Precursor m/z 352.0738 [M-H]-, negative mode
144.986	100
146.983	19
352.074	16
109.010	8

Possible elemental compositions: C15H16ClF4NO2 (+1.4 ppm), C12H17ClF5NO3 (-1.8 ppm), C15H19ClF3NOS (-4.9 ppm); 109 CHNOPSFCl formulas within 10 ppm
Neutral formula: C15H16ClF4NO2
PRECURSOR_FORMULA: C15H15ClF4NO2-
For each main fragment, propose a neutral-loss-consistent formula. 144.986 C6H3ClFO-; 109.010 C6H2FO-
Translate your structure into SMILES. C(=O)(COc1ccc(F)cc1Cl)NC1CCCCC1C(F)(F)F
Instrument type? Bruker timsTOF Pro 2
Collision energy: 20/40/60 eV combined
Collision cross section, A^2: 171.7
